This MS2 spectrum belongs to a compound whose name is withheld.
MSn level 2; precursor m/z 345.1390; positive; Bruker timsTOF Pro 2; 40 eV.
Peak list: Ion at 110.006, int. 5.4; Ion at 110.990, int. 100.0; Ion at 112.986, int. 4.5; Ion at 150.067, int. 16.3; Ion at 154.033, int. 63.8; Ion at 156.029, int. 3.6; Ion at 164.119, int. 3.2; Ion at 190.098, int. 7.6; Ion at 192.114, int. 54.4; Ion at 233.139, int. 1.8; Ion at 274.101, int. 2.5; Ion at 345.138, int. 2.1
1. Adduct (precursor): [M+H]+
2. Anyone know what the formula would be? C17H20N4O2S
3. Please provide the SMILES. O=C(c1cccs1)N1CCOC(c2ccnc(N3CCCC3)n2)C1
